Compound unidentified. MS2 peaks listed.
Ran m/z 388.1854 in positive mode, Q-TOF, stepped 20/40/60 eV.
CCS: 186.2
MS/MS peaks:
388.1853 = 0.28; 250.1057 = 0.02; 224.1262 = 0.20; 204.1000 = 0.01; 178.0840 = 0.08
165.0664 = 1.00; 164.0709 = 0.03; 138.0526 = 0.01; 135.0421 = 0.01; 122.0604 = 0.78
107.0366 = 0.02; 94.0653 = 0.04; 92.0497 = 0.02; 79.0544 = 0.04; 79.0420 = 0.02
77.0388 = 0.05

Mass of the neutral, [M+H]+ basis: 388.1854 - 1.0073 = 387.1781 Da
Against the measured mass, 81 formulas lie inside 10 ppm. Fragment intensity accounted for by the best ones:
C13H22FN9O4 +0.6 ppm, 100%
C14H26N7O4P -0.7 ppm, 100%
C18H24F3N3O3 +3.0 ppm, 100%
C20H25N3O5 -3.4 ppm, 100%
C16H21N9O3 +3.6 ppm, 100%
Coverage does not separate C18H24F3N3O3 from C20H25N3O5; the formula is C18H24F3N3O3 (+3.0 ppm, RDBE 7).
Identify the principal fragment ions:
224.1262 C10H17F3NO+, loss of C8H8N2O2
178.0840 C8H11F3N+, loss of C10H14N2O3
165.0664 C8H9N2O2+, loss of C10H16F3NO
122.0604 C7H8NO+, loss of C11H17F3N2O2
94.0653 C6H8N+, loss of C12H17F3N2O3
79.0544 C6H7+, loss of C12H18F3N3O3
77.0388 C6H5+, loss of C12H20F3N3O3
Bond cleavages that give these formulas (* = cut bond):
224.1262 *N1CCC(C(F)(F)F)C2(CCOCC2)C1
165.0664 *C(=O)NCc1cccc(OC)n1
122.0604 *Cc1cccc(OC)n1
94.0653 *Cc1cccc(*)n1
We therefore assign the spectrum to c1(CNC(=O)N2CCC(C(F)(F)F)C3(CCOCC3)C2)cccc(OC)n1, a compound of formula C18H24F3N3O3.
